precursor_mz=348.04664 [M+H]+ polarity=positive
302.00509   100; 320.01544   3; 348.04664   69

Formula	C15H13N3O3S2
Precursor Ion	C15H14N3O3S2+
Groups	ester; thioether; benzene ring; pyrimidine
Smiles	CCOC(=O)c1cnc(SC)nc1Sc1nc2ccccc2o1
Instrument	Orbitrap ID-X
Collision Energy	NCE 20%
